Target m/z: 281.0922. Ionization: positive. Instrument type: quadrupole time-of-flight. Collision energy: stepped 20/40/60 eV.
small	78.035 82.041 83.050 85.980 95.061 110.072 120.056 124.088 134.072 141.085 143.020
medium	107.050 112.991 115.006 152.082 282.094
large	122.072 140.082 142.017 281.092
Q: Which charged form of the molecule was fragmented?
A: [M+H]+
Q: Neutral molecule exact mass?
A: 280.0839
Q: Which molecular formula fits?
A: C11H13ClN6O
Q: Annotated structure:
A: Clc1cnc(NCC2CCOC2c2ncn[nH]2)nc1
Q: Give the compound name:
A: 5-chloro-N-{[(2S,3S)-2-(1H-1,2,4-triazol-5-yl)oxolan-3-yl]methyl}pyrimidin-2-amine
